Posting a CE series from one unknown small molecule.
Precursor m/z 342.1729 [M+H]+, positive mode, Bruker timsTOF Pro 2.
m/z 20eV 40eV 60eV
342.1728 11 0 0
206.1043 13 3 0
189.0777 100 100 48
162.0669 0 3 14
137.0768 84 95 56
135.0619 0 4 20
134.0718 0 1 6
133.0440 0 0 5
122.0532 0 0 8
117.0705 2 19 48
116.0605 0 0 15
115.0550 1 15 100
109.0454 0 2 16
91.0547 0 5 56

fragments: 206.1043 C9H12N5O+; 189.0777 C9H9N4O+; 162.0669 C8H8N3O+; 137.0768 C9H10F+; 135.0619 C9H8F+; 109.0454 C7H6F+; 91.0547 C7H7+
formula: C18H20FN5O
smiles: Cc1cc(F)ccc1C(C)NC(=O)c1c(C)nn(C)c1-n1cccn1
